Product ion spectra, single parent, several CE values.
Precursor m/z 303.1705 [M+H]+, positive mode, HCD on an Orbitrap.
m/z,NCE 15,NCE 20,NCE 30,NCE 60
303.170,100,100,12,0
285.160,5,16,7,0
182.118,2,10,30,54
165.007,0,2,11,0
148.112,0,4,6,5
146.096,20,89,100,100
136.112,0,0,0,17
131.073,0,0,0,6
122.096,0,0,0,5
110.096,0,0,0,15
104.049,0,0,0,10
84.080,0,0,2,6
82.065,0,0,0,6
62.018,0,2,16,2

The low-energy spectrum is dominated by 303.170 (C17H23N2O3+), the high-energy spectrum by 146.096 (C10H12N+).
{"fragments": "285.160 C17H21N2O2+; 182.118 C10H16NO2+; 146.096 C10H12N+; 136.112 C9H14N+; 110.096 C7H12N+", "formula": "C17H22N2O3", "smiles": "O=C(O)C1CCCN(C2CCCN(c3ccccc3)C2=O)C1"}
